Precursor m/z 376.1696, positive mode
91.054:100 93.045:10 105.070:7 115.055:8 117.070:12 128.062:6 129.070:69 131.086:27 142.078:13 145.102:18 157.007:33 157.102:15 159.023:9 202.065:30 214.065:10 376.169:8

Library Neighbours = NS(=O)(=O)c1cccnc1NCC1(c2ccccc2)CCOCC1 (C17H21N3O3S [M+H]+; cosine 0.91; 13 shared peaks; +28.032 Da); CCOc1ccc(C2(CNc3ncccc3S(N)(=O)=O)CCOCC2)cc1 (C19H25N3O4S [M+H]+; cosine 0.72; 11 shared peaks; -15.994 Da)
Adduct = [M+H]+
Neutral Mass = 375.1617
Candidate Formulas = C19H25N3O3S (+1.8 ppm), C24H22FNO2 (-3.0 ppm), C13H30ClN3O5S (+7.6 ppm); 83 CHNOPSFCl formulas within 10 ppm
Formula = C19H25N3O3S
Groups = sulfonamide; benzene ring; pyridine
Smiles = C1(CNc2ccc(S(=O)(=O)N(C)C)cn2)(c2ccccc2)CCOCC1
Instrument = Bruker timsTOF Pro 2
Collision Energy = 40 eV
Ccs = 188.9
